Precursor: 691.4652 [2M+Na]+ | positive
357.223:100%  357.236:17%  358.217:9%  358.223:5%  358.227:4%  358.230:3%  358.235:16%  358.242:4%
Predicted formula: C18H30N4O2
Instrument: Bruker timsTOF Pro 2
CE: 20 eV
Collision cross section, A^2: 283.6
